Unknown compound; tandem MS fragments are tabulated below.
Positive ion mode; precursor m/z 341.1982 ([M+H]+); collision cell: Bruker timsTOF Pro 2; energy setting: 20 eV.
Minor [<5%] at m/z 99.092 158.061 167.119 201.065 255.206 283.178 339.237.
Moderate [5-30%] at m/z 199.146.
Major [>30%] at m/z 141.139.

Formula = C19H24N4O2
Smiles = O=C(NCc1coc(-c2ccccc2)n1)N1CCN(CC2CC2)CC1
